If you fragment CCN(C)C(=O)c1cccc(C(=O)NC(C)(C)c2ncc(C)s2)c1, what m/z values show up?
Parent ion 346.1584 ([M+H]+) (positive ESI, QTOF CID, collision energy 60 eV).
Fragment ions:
73.012  21
100.022  16
103.018  2
112.023  6
133.029  4
140.054  100
148.040  4
CCS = 191.9
